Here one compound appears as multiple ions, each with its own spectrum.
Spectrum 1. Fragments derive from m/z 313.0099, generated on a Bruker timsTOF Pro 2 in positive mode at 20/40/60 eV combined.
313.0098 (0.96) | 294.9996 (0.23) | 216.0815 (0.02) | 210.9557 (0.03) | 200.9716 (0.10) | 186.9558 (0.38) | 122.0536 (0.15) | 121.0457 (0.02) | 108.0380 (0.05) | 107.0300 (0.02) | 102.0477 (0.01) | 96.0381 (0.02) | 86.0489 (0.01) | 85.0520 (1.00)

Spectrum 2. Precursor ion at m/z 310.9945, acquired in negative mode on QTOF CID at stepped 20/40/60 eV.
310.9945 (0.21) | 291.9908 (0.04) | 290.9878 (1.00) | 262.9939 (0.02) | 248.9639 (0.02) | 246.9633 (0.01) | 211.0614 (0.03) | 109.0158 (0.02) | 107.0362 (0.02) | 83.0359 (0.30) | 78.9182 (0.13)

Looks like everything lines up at 312.0026 from 313.0099 as [M+H]+; 312.0018 from 310.9945 as [M-H]- neutral.
{"formula": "C11H10BrFN4O", "fragments": "from the [M-H]- precursor, 290.9878 C11H8BrN4O-, 83.0359 C2H3N4-, 78.9182 Br-", "smiles": "c1nnc(NC(=O)CCc2ccc(Br)cc2F)[nH]1"}
